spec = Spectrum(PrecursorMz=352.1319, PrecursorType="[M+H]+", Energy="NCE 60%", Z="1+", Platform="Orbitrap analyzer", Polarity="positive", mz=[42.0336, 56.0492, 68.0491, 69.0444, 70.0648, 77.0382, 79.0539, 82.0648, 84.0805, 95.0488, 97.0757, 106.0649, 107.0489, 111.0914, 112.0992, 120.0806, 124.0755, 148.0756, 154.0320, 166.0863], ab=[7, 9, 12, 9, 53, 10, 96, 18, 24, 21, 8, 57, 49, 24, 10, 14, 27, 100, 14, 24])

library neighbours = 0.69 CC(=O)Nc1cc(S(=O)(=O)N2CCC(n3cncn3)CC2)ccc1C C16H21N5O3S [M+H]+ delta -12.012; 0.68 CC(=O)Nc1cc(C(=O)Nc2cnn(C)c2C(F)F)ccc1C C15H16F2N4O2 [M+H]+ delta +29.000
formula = C16H21N3O4S
fragments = 148.0756 C9H10NO+; 124.0755 C7H10NO+; 111.0914 C6H11N2+; 107.0489 C7H7O+; 106.0649 C7H8N+; 95.0488 C6H7O+; 84.0805 C5H10N+; 70.0648 C4H8N+
smiles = CC(=O)Nc1cc(S(=O)(=O)N2CCN(C3CC3)C(=O)C2)ccc1C
